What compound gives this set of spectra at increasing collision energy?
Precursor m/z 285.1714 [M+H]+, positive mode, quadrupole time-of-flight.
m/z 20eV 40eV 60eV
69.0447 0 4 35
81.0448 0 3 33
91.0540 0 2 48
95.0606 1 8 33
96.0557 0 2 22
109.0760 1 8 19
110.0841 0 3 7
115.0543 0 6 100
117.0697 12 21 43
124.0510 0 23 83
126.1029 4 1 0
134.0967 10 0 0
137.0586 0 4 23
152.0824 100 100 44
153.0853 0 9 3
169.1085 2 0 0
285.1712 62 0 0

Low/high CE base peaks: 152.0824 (C7H10N3O+) / 115.0543 (C9H7+).
Q: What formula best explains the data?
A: C16H20N4O
Q: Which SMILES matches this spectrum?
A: CCc1nn(C)cc1NC(=O)NC1Cc2ccccc2C1
